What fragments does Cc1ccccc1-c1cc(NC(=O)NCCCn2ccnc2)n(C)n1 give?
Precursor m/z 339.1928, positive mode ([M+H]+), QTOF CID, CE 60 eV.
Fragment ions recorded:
69.0432(7)(C3H5N2+) 83.0239(43)(C3H3N2O+) 91.0551(17)(C7H7+) 115.0535(7) 130.0656(25) 131.0729(15) 142.0657(11)(C10H8N+) 145.0756(6) 156.0679(10)(C10H8N2+) 157.0772(8)(C10H9N2+) 159.0571(10) 169.0767(7)(C11H9N2+) 171.0892(9) 199.0731(10) 200.1189(7) 214.0982(100)(C12H12N3O+)
